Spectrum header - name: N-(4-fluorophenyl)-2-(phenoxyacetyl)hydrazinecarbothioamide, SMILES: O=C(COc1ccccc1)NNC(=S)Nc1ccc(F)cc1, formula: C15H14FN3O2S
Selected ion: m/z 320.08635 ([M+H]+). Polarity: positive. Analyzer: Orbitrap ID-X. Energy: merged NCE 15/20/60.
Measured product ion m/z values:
43.01769: 13 [C2H3O+],
55.02886: 22 [C2H3N2+],
73.03932: 82 [C2H5N2O+],
79.05394: 6 [C6H7+],
95.04885: 13 [C6H7O+],
96.03673: 7 [C6H5F+],
105.04442: 3,
107.04889: 9 [C7H7O+],
112.05540: 7 [C6H7FN+],
114.99581: 3 [C3H3N2OS+],
123.03513: 3,
127.00109: 4,
135.04394: 3 [C8H7O2+],
149.07075: 8 [C8H9N2O+],
154.01198: 16 [C7H5FNS+],
167.08146: 100 [C8H11N2O2+],
198.04966: 4 [C8H9FN3S+],
209.03810: 11 [C9H9N2O2S+],
320.08418: 9
